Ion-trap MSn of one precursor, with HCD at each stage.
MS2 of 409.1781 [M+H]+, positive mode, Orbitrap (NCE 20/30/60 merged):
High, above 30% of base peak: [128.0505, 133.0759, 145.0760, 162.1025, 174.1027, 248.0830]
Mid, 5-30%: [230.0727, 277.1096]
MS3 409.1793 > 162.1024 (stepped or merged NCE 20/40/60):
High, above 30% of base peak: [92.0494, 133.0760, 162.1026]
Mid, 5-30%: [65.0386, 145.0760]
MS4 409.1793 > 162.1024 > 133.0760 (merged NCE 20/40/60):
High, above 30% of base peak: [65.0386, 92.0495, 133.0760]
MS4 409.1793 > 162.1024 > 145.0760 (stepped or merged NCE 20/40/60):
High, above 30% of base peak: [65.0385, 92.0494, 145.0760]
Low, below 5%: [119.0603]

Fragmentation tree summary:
C21H22FN6O2+ -(C12H10FN3O2)-> C9H12N3+ -(CH3N)-> C8H9N2+
C21H22FN6O2+ -(C12H10FN3O2)-> C9H12N3+ -(H3N)-> C9H9N2+
Q: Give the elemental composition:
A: C21H21FN6O2
Q: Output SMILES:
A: O=C(NCc1ncccc1F)c1coc(CCNCCc2nc3ccccc3[nH]2)n1
